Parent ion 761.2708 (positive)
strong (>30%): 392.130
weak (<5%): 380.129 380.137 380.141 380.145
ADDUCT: [2M+Na]+
FORMULA: C19H17F2N5O
INSTRUMENT: Bruker timsTOF Pro 2
COLLISION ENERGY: 40 eV
CCS: 262.9
